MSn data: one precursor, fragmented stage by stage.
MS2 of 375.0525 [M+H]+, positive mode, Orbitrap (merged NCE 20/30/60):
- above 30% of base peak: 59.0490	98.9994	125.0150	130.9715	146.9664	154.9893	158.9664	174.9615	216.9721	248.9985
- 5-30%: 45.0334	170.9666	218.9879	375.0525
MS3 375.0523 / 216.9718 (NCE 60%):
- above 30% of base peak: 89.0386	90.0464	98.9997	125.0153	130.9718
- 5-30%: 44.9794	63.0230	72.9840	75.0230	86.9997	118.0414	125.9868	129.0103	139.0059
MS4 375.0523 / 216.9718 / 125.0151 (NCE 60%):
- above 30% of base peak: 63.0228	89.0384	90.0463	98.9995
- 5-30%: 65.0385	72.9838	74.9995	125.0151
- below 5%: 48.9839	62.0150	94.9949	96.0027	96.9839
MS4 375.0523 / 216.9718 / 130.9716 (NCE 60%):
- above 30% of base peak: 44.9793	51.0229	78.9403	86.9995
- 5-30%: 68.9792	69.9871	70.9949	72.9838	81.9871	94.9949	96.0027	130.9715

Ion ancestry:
C13H16ClN4O5S+, minus C5H10N4O2 gives C8H6ClO3S+, minus CO3S gives C7H6Cl+
C13H16ClN4O5S+, minus C5H10N4O2 gives C8H6ClO3S+, minus C3H2O3 gives C5H4ClS+
1. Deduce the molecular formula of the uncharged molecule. C13H15ClN4O5S
2. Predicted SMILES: COCCOc1ccc(Cl)cc1S(=O)(=O)NC(=O)Cn1cncn1
